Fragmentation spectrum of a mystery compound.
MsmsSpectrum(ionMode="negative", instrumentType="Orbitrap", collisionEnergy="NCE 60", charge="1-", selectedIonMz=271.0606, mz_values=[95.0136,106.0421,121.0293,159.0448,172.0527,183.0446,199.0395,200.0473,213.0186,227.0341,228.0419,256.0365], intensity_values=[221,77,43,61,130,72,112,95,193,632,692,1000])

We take [M-H]-, so the intact neutral weighs 271.0606 + 1.0073 = 272.0679 Da.
Even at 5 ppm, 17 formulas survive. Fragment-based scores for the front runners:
C7H16N2O7S +0.2 ppm, 78%
C10H13ClN4O3 +1.0 ppm, 92%
C13H14F2O2S -1.4 ppm, 98%
C9H13N4O4P +1.6 ppm, 100%
C15H12O5 -2.2 ppm, 100%
Tied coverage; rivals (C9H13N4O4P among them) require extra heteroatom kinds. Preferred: C15H12O5, -2.2 ppm, RDBE 10.
Given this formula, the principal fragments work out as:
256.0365 C14H8O5-, loss of a methyl radical (CH3)
228.0419 C13H8O4-, loss of C2H3O
227.0341 C13H7O4-, loss of C2H4O
213.0186 C12H5O4-, loss of C3H6O
199.0395 C12H7O3-, loss of C3H4O2
Fragmentation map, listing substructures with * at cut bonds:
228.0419 *c1cc(O)c2c(=O)c3c(*)cc(O)cc3oc2c1
227.0341 *c1cc(O)c2c(=O)c3c(*)cc(O)cc3oc2c1
NP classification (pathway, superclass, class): Polyketides; Xanthones; Methyl xanthones
Best-documented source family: Trichocomaceae
Assigned: Griseoxanthone C / C15H12O5 / COc1cc(O)c2c(=O)c3c(C)cc(O)cc3oc2c1
